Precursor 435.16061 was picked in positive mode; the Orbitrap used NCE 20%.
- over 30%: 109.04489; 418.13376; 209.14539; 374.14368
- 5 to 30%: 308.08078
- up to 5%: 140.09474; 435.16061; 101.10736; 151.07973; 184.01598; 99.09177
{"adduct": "[M+H]+", "candidate_formulas": "C20H29Cl2FN2O3 (-1.4 ppm), C12H29ClFN8O2PS (-2.5 ppm), C21H24ClFN4O3 (+2.8 ppm), C9H24ClF5N10S (+4.3 ppm); 107 CHNOPSFCl formulas within 5 ppm", "formula": "C21H24ClFN4O3", "fragments": "418.13376 C21H22ClFN3O3+; 209.14539 C12H18FN2+; 109.04489 C7H6F+", "class": "Benzenoids > Benzene and substituted derivatives > N-phenylureas", "smiles": "CC1CN(Cc2ccc(F)cc2)CCN1C(=O)COc1ccc(Cl)cc1NC(N)=O"}
